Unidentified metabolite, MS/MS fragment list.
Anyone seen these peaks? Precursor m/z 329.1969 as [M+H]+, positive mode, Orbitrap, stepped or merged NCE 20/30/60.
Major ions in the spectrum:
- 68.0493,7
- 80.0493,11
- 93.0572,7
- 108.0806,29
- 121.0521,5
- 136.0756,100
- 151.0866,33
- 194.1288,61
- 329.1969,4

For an [M+H]+ ion, the uncharged species has mass 329.1969 - 1.0073 = 328.1896 Da.
We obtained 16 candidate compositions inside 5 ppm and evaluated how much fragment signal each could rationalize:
C18H24N4O2 -0.9 ppm, 100%
C13H25ClN8 +1.7 ppm, 100%
C11H21FN10O +3.8 ppm, 100%
C12H30Cl2N6 -3.9 ppm, 79%
C15H25FN4O3 -4.4 ppm, 100%
C18H24N4O2 or C13H25ClN8? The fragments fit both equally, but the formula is C18H24N4O2 (-0.9 ppm, RDBE 9).
Peak-by-peak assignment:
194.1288 C10H16N3O+, loss of C8H9NO
151.0866 C8H11N2O+, loss of C10H14N2O
136.0756 C8H10NO+, loss of C10H15N3O
121.0521 C7H7NO+, loss of C11H18N3O
108.0806 C7H10N+, loss of C11H15N3O2
93.0572 C6H7N+, loss of C12H18N3O2
80.0493 C5H6N+, loss of C13H19N3O2
68.0493 C4H6N+, loss of C14H19N3O2
The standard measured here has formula C18H24N4O2 and structure COc1ccnc(N2CCN(C(=O)c3cc[nH]c3C(C)C)CC2)c1.
